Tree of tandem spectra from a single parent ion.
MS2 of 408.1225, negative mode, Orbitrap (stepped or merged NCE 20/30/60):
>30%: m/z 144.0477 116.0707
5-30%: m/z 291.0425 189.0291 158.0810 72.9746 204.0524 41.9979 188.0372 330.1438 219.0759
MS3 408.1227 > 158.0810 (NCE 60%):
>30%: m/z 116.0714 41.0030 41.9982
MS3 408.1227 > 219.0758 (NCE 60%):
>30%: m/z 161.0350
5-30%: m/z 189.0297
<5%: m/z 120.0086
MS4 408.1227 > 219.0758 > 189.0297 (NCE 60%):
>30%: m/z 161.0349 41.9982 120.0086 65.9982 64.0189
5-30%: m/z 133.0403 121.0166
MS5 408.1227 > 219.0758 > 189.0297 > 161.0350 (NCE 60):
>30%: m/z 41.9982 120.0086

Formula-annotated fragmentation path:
C18H22N3O6S- -(C7H11NO3S)-> C11H11N2O3- -(C2H6)-> C9H5N2O3- -(CO)-> C8H5N2O2-
Q: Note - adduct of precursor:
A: [M-H]-
Q: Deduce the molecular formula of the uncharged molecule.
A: C18H23N3O6S
Q: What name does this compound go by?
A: rac-(2S)-2-[[2-[(6,7-dimethoxy-4-oxo-3H-quinazolin-2-yl)methylsulfanyl]acetyl]amino]-3-methyl-butanoic acid
Q: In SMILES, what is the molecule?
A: c1(OC)cc2c(=O)nc(CSCC(=O)NC(C(=O)O)C(C)C)[nH]c2cc1OC
